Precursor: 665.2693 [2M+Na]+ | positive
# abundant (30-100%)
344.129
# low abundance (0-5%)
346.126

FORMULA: C17H23NO3S
INSTRUMENT: Bruker timsTOF Pro 2
COLLISION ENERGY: 20 eV
CCS: 240.8
